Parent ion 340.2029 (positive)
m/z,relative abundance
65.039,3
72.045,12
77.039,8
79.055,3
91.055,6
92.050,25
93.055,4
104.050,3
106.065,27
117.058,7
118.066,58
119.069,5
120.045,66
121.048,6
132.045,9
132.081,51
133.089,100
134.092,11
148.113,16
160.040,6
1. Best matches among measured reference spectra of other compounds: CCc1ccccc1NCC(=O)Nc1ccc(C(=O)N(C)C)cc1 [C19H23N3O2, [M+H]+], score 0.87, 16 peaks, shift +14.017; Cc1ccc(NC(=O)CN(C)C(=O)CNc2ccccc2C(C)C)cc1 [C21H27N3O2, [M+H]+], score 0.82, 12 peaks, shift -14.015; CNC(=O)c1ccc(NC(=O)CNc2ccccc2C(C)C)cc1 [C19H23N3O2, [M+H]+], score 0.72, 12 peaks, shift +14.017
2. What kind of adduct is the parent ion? [M+H]+
3. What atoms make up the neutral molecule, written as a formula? C20H25N3O2
4. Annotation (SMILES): c1(C(=O)N(C)C)ccc(NC(=O)CNc2ccccc2C(C)C)cc1
5. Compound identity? N,N-dimethyl-4-(2-{[2-(propan-2-yl)phenyl]amino}acetamido)benzamide
6. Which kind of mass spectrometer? Bruker timsTOF Pro 2
7. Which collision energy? 60 eV
8. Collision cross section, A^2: 196.0
